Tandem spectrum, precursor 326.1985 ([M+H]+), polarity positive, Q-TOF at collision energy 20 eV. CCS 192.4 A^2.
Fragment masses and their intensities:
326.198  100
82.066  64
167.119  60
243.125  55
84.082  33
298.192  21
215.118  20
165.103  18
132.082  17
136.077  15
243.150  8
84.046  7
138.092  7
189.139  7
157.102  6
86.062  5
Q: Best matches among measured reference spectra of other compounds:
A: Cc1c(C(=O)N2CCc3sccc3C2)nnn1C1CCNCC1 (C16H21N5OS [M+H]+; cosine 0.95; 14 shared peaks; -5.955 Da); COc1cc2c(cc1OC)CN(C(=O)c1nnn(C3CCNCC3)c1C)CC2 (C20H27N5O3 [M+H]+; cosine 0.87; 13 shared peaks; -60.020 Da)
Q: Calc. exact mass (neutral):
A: 325.1903
Q: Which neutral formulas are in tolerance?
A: C18H23N5O (+3.0 ppm), C14H28FNO6 (+3.6 ppm), C14H29ClFN3O2 (-6.2 ppm), C13H23F4N5 (+7.0 ppm), C16H33Cl2NO (-8.3 ppm); 20 CHNOPSFCl formulas within 10 ppm
Q: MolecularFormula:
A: C18H23N5O
Q: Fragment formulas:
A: 243.125 C13H15N4O+; 132.082 C9H10N+; 86.062 C4H8NO+; 84.082 C5H10N+; 84.046 C4H6NO+; 82.066 C5H8N+
Q: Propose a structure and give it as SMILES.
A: Cc1c(C(=O)N2CCc3ccccc3C2)nnn1C1CCNCC1
